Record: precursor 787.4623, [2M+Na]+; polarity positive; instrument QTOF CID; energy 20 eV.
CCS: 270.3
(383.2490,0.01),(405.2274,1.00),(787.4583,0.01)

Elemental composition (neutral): C22H30N4O2
